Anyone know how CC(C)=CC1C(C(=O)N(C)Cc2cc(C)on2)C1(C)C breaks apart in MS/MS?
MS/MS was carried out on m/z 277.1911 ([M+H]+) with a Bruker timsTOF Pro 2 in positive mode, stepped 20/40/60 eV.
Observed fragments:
Big peaks, >30%: 123.117 151.112 81.070 277.192 127.087 | Mid-size peaks, 5-30%: 153.066 79.055 109.101
Collision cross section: 164.6
